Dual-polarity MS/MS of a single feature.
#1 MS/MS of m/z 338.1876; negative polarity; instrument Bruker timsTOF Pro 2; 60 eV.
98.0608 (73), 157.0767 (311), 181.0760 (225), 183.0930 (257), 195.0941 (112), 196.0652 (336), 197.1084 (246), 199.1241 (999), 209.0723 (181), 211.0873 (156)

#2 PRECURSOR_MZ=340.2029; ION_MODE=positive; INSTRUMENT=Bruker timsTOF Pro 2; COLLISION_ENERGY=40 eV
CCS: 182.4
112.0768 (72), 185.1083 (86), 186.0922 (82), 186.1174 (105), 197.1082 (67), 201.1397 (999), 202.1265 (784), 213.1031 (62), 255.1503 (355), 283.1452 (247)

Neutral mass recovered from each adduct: 339.1949 from 338.1876 as [M-H]-; 339.1956 from 340.2029 as [M+H]+.
Formula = C20H25N3O2
Fragments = from the [M+H]+ precursor, 283.1452 C17H19N2O2+; 255.1503 C16H19N2O+; 201.1397 C13H17N2+; 186.1174 C12H14N2+; 185.1083 C12H13N2+
Smiles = C(=O)(Nc1c(C(C)C)c(C)nc2ccccc12)C1CC(=O)N(CC)C1
